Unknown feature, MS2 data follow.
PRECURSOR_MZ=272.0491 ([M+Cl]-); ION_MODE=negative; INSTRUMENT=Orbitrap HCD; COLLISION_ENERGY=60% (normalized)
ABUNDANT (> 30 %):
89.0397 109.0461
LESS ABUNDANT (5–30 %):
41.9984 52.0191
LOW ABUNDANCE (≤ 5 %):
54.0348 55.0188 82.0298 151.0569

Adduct [M+Cl]- -> M = 272.0491 - 34.9694 = 237.0797 Da
A 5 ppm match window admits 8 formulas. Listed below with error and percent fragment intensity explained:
C10H14F3NS -0.9 ppm, 65%
C12H12FNO3 -1.8 ppm, 100%
C6H13FN5O2P +2.6 ppm, 100%
C15H11NO2 +3.0 ppm, 41%
Candidate C12H12FNO3 preferred (-1.8 ppm, RDBE 7); candidates such as C6H13FN5O2P achieve the same coverage only with more heteroatom kinds.
Proposed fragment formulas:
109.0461 C7H6F-, loss of C5H6ClNO3
89.0397 C7H5-, loss of C5H7ClFNO3
82.0298 C4H4NO-, loss of C8H8ClFO2
52.0191 C3H2N-, loss of C9H10ClFO3
41.9984 CNO-, loss of C11H12ClFO2; cyanate
Structure: O=C(NC1(C(=O)O)CC1)c1cc(C)cc(F)c1 (C12H12FNO3).
